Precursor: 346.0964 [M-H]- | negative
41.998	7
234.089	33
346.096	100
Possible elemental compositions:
C17H18ClN3O3 (0.0 ppm), C14H21NO7S (-0.6 ppm), C13H22ClF3NO2P (+2.3 ppm), C11H22FNO8S (-3.9 ppm), C15H23ClNO4P (-4.7 ppm); 36 CHNOPSFCl formulas within 5 ppm
State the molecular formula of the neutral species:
C17H18ClN3O3
Functional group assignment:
lactam; urea; benzene ring; aryl chloride
Translate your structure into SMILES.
O=C1NC2=C(C(=O)N(CC3CCCO3)C2)C(c2ccccc2Cl)N1
Which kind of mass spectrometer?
Orbitrap ID-X
Collision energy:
NCE 20
